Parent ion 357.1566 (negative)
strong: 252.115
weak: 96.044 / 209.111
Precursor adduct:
[M+HCOO]-
Which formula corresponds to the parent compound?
C17H20N4O2
Precursor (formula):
C18H21N4O4-
Give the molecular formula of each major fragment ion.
252.115 C15H14N3O-
Report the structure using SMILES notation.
NC(=O)CC1(O)CCCN(c2cnc(-c3ccccc3)cn2)C1
Instrument:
Bruker timsTOF Pro 2
Energy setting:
stepped 20/40 eV
Collision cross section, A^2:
189.8
